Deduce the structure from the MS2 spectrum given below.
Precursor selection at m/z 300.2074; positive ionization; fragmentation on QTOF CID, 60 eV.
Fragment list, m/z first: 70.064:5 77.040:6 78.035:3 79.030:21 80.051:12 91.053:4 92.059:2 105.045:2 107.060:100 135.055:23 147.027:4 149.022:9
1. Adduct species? [M+H-H2O]+
2. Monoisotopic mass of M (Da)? 317.2103
3. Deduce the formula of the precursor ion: C18H26N3O+
4. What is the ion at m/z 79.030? C4H3N2+
5. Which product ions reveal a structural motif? 70.064 = pyrrolinium (proline/pyrrolidine immonium)
6. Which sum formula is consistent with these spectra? C18H27N3O2
7. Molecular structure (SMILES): CC1(O)CCCCC1C1CCCN1C(=O)CCc1ccncn1
